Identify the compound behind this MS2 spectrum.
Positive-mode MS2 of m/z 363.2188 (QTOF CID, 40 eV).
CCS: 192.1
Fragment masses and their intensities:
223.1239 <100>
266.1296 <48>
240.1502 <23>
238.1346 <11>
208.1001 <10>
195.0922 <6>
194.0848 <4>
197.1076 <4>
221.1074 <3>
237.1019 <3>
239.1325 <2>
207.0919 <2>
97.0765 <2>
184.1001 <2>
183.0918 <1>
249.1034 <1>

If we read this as [M+H]+, the neutral should be 363.2188 - 1.0073 = 362.2115 Da.
At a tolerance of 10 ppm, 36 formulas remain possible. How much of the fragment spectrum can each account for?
C22H26N4O +2.4 ppm, 100%
C12H27FN10S -2.7 ppm, 89%
C12H24F2N10O +3.5 ppm, 94%
C14H30N6O3S +4.2 ppm, 94%
C15H23FN10 +6.6 ppm, 74%
C22H26N4O was retained as the molecular formula: +2.4 ppm, RDBE 12, best fragment agreement.
Observed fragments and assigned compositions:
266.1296 C16H16N3O+, loss of C6H11N
240.1502 C15H18N3+, loss of C7H9NO
238.1346 C15H16N3+, loss of C7H11NO
223.1239 C15H15N2+, loss of C7H12N2O
221.1074 C15H13N2+, loss of C7H14N2O
208.1001 C14H12N2+, loss of C8H15N2O
197.1076 C13H13N2+, loss of C9H14N2O
195.0922 C13H11N2+, loss of C9H16N2O
194.0848 C13H10N2+, loss of C9H17N2O
Which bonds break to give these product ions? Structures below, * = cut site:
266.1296 *C(=O)N1CCC(c2nccc(-c3ccccc3)n2)CC1
240.1502 *N1CCC(c2nccc(-c3ccccc3)n2)CC1
238.1346 *N1CCC(c2nccc(-c3ccccc3)n2)CC1
223.1239 *CCC(CC*)c1nccc(-c2ccccc2)n1
It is N-(cyclohex-3-en-1-yl)-4-(4-phenylpyrimidin-2-yl)piperidine-1-carboxamide, C22H26N4O; SMILES string O=C(NC1CC=CCC1)N1CCC(c2nccc(-c3ccccc3)n2)CC1.
